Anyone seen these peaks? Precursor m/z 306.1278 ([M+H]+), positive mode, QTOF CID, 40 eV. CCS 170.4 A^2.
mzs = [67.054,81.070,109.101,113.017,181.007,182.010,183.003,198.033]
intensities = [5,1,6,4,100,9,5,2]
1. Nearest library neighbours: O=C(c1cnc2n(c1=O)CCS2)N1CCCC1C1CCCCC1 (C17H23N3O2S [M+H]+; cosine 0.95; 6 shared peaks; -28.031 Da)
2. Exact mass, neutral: 305.1198
3. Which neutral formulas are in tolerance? C7H21ClFN7OS (+1.4 ppm), C15H19N3O2S (+2.4 ppm), C8H19F3N5O2P (-7.6 ppm), C16H20NO3P (+8.0 ppm), C8H20FN3O8 (-9.6 ppm); 39 CHNOPSFCl formulas within 10 ppm
4. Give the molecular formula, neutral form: C15H19N3O2S
5. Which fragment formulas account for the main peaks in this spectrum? 181.007 C7H5N2O2S+; 113.017 C4H5N2S+; 109.101 C8H13+; 67.054 C5H7+
6. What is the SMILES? O=C(NCCC1=CCCCC1)c1cnc2n(c1=O)CCS2
7. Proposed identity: N-[2-(cyclohex-1-en-1-yl)ethyl]-5-oxo-2H,3H,5H-[1,3]thiazolo[3,2-a]pyrimidine-6-carboxamide
